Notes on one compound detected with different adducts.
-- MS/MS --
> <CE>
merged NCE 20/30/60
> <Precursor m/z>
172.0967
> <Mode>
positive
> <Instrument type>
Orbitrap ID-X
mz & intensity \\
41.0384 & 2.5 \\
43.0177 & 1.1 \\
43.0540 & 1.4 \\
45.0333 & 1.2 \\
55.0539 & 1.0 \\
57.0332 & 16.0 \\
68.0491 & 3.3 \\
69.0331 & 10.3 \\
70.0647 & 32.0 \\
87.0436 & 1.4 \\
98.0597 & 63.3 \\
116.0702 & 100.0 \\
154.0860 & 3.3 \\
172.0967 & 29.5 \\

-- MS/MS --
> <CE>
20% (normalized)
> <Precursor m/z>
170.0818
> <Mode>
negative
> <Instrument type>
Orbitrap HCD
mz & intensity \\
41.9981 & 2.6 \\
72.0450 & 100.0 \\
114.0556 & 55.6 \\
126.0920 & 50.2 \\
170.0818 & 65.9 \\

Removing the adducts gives 171.0894 from 172.0967 as [M+H]+, 171.0891 from 170.0818 as [M-H]-.
1. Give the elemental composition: C8H13NO3
2. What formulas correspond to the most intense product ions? from the [M+H]+ precursor, 116.0702 C5H10NO2+, 98.0597 C5H8NO+, 70.0647 C4H8N+, 69.0331 C4H5O+, 57.0332 C3H5O+
3. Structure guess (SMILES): CCC(=O)N1CCC(C(=O)O)C1
